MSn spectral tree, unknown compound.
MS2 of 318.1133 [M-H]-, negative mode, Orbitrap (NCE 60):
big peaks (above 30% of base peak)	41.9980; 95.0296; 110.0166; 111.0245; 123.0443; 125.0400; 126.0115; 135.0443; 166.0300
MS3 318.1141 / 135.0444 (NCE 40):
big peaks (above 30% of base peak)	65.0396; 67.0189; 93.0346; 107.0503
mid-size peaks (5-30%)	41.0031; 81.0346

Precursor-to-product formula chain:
C17H17FNO4-, minus C9H10FNO2 gives C8H7O2-
1. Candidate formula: C17H18FNO4
2. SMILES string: COc1ccc(C(=O)NCC2(O)CCCc3occc32)cc1F
